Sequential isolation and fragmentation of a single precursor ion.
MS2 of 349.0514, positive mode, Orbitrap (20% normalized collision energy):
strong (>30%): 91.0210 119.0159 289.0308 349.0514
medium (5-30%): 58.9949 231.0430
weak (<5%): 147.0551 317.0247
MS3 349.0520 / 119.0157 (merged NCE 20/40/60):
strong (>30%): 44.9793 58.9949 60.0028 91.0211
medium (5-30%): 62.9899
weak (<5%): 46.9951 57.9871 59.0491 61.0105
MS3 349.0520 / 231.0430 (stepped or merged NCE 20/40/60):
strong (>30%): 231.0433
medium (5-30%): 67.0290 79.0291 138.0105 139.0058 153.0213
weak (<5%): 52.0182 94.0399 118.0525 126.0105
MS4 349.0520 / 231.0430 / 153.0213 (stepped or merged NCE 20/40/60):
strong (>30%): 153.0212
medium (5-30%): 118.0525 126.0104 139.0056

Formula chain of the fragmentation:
C15H14ClN4O2S+, minus C11H7ClN4 gives C4H7O2S+
C15H14ClN4O2S+, minus C4H6O2S gives C11H8ClN4+
Question: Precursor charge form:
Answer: [M+H]+
Question: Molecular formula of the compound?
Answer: C15H13ClN4O2S
Question: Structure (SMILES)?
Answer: COC(=O)C(C)Sc1ccc2nnc(-c3ccc(Cl)cc3)n2n1
